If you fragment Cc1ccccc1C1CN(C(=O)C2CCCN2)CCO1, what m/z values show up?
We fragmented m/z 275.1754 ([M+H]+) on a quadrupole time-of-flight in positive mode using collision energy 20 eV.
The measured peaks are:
70.0652;86 <C4H8N+> / 178.1233;62 <C11H16NO+> / 206.1183;18 <C12H16NO2+> / 275.1760;100 <C16H23N2O2+>
